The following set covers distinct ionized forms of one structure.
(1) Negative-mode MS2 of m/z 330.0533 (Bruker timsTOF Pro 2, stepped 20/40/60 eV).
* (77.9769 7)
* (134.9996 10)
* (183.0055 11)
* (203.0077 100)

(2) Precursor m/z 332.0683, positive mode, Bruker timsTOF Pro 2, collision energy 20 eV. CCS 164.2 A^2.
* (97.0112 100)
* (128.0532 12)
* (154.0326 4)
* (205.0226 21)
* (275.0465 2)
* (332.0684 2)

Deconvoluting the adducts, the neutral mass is 331.0606 from 330.0533 as [M-H]-, 331.0610 from 332.0683 as [M+H]+.
FORMULA: C13H12F3N3O2S
FRAGMENTS: from the [M+H]+ precursor, 154.0326 C7H8NOS+, 128.0532 C6H10NS+, 97.0112 C5H5S+
SMILES: CN(Cc1ccsc1)C(=O)Nc1cc(C(F)(F)F)c[nH]c1=O
